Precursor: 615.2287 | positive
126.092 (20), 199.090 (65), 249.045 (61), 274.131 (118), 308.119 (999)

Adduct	[2M+H]+
Formula	C13H17N5O2S
Groups	lactam
Smiles	N(CC1CC(=O)N(CCC)C1)c1nnc(-c2ccon2)s1
Name	4-({[5-(1,2-oxazol-3-yl)-1,3,4-thiadiazol-2-yl]amino}methyl)-1-propylpyrrolidin-2-one
Instrument	Bruker timsTOF Pro 2
Collision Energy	stepped 20/40/60 eV
Ccs	234.5
